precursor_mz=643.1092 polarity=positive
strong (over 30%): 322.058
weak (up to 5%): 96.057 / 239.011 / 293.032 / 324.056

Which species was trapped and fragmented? [2M+H]+
MolecularFormula: C10H10F3N5O2S
Best-matching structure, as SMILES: Cn1cnnc1CNS(=O)(=O)c1ccc(C(F)(F)F)nc1
MS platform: Bruker timsTOF Pro 2
Which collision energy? stepped 20/40/60 eV
CCS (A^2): 222.3
